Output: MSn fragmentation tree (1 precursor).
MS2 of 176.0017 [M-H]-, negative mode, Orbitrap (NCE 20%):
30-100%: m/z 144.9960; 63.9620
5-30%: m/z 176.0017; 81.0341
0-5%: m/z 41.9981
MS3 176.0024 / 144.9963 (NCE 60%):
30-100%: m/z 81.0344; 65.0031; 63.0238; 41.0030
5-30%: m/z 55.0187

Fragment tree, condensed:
C5H6NO4S-, minus HNO gives C5H5O3S-
formula	C5H7NO4S
smiles	Cc1ccc(S(=O)(=O)NO)o1
name	Cimlanod
